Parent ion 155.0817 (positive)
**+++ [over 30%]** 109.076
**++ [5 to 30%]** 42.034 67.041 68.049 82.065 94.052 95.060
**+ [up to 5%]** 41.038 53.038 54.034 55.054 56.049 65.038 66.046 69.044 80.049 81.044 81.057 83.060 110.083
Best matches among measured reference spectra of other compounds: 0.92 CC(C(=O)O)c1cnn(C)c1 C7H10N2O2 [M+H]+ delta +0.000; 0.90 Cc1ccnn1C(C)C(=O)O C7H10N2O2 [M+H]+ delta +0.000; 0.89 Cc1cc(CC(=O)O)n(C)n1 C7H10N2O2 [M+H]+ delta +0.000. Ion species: [M+H]+. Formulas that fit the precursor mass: C7H10N2O2 (+1.3 ppm). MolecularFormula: C7H10N2O2. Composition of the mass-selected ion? C7H11N2O2+. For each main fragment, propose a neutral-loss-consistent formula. 109.076 C6H9N2+; 95.060 C5H7N2+; 94.052 C5H6N2+; 83.060 C4H7N2+; 81.044 C4H5N2+. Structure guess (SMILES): CC(C(=O)O)c1ccnn1C. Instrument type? Orbitrap ID-X. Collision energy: NCE 60%.
